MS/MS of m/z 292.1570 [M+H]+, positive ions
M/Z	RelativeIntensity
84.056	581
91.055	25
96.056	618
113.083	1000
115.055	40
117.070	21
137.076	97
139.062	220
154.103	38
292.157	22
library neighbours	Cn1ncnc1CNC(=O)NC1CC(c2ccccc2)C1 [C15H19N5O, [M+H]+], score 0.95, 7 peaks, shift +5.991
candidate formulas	C14H18FN5O (+0.6 ppm), C11H19F2N5O2 (-3.3 ppm), C12H23FN3O2P (-5.0 ppm); 17 CHNOPSFCl formulas within 10 ppm
formula	C14H18FN5O
groups	urea; benzene ring; aryl fluoride
smiles	Cc1cc(F)ccc1CCNC(=O)NCc1ncnn1C
instrument	Bruker timsTOF Pro 2
collision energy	stepped 20/40/60 eV
ccs	158.9
